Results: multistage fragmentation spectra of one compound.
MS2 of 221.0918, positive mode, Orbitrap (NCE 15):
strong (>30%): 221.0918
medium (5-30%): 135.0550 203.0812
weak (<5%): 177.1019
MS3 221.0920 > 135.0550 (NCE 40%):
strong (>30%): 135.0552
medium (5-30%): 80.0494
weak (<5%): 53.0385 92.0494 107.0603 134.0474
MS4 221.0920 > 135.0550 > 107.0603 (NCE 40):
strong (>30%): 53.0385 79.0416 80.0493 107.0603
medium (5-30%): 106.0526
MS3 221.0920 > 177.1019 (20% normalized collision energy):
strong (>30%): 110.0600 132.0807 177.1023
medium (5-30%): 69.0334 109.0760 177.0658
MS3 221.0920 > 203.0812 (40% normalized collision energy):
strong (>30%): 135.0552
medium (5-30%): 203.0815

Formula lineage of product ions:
C11H13N2O3+ -(C4H6O2)-> C7H7N2O+ -(CO)-> C6H7N2+
C11H13N2O3+ -(CO2)-> C10H13N2O+
C11H13N2O3+ -(H2O)-> C11H11N2O2+
Q: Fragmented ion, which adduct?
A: [M+H]+
Q: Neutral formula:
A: C11H12N2O3
Q: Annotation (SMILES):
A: Cc1cc(NC(=O)C2(C(=O)O)CC2)ccn1
